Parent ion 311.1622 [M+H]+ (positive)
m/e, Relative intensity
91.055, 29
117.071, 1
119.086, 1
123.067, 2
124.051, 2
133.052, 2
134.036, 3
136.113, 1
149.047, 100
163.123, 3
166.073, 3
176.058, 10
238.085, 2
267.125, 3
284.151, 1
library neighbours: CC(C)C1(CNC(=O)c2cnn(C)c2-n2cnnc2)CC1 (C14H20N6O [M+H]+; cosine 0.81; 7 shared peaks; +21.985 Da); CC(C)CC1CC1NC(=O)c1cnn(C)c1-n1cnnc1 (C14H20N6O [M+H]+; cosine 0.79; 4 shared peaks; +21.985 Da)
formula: C16H18N6O
fragments: 176.058 C7H6N5O+, 134.036 C6H4N3O+, 91.055 C7H7+
groups: amide, benzene ring, pyrazole
smiles: Cn1ncc(C(=O)NCCCc2ccccc2)c1-n1cnnc1
instrument: Bruker timsTOF Pro 2
collision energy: 40 eV
ccs: 174.6
